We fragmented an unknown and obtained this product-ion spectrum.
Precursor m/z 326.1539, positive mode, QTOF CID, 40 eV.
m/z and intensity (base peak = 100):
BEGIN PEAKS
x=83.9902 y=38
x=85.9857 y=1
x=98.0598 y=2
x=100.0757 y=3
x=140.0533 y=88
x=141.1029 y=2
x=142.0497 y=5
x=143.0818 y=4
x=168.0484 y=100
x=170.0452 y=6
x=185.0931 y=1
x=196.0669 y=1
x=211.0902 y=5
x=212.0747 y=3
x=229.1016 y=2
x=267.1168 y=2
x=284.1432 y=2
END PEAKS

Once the [M+H]+ adduct is accounted for, M = 326.1539 - 1.0073 = 325.1466 Da.
Of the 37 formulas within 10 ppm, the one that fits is C15H23N3O3S (+1.9 ppm, RDBE 6).
Main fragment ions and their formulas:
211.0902 C10H15N2OS+, loss of C5H9NO2
168.0484 C8H10NOS+, loss of C7H14N2O2
143.0818 C6H11N2O2+, loss of C9H13NOS
142.0497 C6H8NO3+, loss of C9H16N2S
140.0533 C7H10NS+, loss of C8H14N2O3
100.0757 C5H10NO+, loss of C10H14N2O2S; methylene-morpholinium
83.9902 C3H2NS+, loss of C12H22N2O3
For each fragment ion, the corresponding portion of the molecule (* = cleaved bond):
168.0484 *C(=O)c1cnc(C(C)(C)C)s1
140.0533 *c1cnc(C(C)(C)C)s1
83.9902 *c1cnc(*)s1
The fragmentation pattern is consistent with CC(=O)NCC1CN(C(=O)c2cnc(C(C)(C)C)s2)CCO1, formula C15H23N3O3S.
